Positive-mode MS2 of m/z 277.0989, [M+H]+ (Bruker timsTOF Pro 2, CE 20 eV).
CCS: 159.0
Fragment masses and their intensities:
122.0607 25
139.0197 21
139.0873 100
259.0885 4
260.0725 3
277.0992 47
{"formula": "C14H13FN2O3", "smiles": "COc1cccc(CNC(=O)c2c(O)cccc2F)n1"}
